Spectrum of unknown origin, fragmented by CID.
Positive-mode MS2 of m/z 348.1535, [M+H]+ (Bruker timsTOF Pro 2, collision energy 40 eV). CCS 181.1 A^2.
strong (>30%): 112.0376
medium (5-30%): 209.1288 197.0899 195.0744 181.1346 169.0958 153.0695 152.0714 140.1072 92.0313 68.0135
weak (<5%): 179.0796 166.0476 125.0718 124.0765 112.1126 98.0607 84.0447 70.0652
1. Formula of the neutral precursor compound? C15H20F3N3O3
2. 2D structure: CCC(C)c1cc(C(=O)N(C)C2CCN(CC(F)(F)F)C2=O)on1
